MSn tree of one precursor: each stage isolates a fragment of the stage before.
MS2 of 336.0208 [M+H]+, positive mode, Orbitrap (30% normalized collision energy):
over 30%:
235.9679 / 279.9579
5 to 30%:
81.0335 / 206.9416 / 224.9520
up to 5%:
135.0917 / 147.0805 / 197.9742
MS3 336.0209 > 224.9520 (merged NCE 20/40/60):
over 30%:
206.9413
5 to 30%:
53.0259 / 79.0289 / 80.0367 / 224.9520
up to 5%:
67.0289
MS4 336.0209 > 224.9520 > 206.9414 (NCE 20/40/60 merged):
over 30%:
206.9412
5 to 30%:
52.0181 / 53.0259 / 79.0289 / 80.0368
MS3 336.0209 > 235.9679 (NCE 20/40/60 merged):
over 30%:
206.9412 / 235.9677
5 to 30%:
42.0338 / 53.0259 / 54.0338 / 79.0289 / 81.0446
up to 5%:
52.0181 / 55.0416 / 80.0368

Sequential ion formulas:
C10H15IN3O2+ -(C5H8O2)-> C5H7IN3+
formula	C10H14IN3O2
smiles	CC(C)(C)OC(=O)N1Cc2[nH]nc(I)c2C1
